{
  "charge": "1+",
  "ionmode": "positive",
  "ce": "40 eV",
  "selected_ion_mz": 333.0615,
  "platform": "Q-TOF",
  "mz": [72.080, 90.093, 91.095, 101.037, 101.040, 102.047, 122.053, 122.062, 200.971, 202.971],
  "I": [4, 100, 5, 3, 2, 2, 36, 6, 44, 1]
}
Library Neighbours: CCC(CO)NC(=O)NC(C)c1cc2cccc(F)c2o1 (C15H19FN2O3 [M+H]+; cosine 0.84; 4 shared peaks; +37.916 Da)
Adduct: [M+H]+
Formula: C13H18BrFN2O2
Groups: alcohol, urea, benzene ring, aryl fluoride, aryl bromide
Smiles: CCC(CO)NC(=O)NCCc1ccc(F)c(Br)c1
